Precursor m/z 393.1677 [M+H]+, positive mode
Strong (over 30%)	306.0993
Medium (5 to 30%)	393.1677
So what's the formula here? C20H20N6O3
Which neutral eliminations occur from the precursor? C4H9NO (morpholine) to 306.0993
Structure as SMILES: Cc1ccc(NC(=O)c2ccc(-n3cncn3)nc2)cc1C(=O)N1CCOCC1
Instrument: Bruker timsTOF Pro 2
Collision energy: 20 eV
Collision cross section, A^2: 203.1
